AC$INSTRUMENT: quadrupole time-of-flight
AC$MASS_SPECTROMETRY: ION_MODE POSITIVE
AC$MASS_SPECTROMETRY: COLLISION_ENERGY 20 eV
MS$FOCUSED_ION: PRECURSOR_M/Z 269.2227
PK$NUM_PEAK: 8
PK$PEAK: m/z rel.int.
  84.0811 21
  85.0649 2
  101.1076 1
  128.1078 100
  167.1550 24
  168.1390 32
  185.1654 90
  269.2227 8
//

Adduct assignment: [M+H]+. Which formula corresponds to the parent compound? C15H28N2O2. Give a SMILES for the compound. N(CCN(C(=O)C(C)CC)C1CC1)C(=O)C(C)CC.
